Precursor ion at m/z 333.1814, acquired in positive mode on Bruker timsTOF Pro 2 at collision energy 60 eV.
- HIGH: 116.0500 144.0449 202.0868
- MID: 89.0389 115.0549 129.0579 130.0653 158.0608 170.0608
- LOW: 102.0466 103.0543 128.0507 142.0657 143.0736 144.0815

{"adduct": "[M+H]+", "formula": "C18H24N2O4", "groups": "amide, methoxy, benzene ring, indole, morpholine", "smiles": "c12ccccc1c(C(=O)N1CCOC(COC)C1)cn2CCOC"}
